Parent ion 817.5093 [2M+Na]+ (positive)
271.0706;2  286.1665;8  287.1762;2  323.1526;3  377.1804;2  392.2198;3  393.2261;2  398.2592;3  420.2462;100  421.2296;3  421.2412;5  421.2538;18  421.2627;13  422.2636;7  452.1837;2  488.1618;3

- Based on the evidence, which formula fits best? C21H31N7O
- RDB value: 10
- Assigned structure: Cc1nc(C(=O)N(C)C)nc(N2CCC(NCc3cc(C4CCC4)[nH]n3)C2)c1C
- Instrument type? Bruker timsTOF Pro 2
- CE: 60 eV
- CCS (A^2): 275.1
